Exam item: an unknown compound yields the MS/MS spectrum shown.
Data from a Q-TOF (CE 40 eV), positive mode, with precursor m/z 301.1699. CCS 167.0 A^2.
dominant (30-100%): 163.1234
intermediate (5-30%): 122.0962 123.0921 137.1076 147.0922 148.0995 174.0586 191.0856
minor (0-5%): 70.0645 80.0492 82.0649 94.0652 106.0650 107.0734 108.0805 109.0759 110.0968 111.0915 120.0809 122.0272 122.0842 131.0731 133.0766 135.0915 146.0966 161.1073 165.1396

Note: [M+H]+ assumed; M = 301.1699 - 1.0073 = 300.1626 Da.
Elemental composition C13H24N4O2S (+2.1 ppm, RDBE 4), picked from 21 formulas within 10 ppm.
Consistent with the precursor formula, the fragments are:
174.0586 C7H12NO2S+, loss of C6H13N3
163.1234 C10H15N2+, loss of C3H10N2O2S
148.0995 C9H12N2+, loss of C4H13N2O2S
147.0922 C9H11N2+, loss of C4H14N2O2S
137.1076 C8H13N2+, loss of C5H12N2O2S
123.0921 C7H11N2+, loss of C6H14N2O2S
122.0962 C8H12N+, loss of C5H13N3O2S
Formula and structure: C13H24N4O2S; Cc1nn(C)c(C)c1C1CCCN1CCCS(N)(=O)=O
